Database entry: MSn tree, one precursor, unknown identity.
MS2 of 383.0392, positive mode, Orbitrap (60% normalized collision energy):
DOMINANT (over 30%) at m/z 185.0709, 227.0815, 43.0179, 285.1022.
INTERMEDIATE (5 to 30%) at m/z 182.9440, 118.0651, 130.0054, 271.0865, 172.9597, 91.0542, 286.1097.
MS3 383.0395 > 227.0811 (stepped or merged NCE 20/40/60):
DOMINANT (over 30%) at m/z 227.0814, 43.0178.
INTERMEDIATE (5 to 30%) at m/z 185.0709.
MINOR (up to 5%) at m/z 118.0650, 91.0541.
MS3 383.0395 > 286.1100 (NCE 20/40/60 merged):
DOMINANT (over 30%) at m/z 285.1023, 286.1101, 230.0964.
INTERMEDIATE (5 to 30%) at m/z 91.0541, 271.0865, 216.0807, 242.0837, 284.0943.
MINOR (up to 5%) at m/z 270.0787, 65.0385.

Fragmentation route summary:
C19H16BrN2O2+ -(C6H5Br)-> C13H11N2O2+
C19H16BrN2O2+ -(BrH2O)-> C19H14N2O+
Adduct: [M+H]+
Formula: C19H15BrN2O2
Smiles: CC(=O)c1nn(-c2cccc(C)c2)cc1C(=O)c1cccc(Br)c1
Name: 1-[4-(3-bromobenzoyl)-1-(3-methylphenyl)-1H-pyrazol-3-yl]ethanone
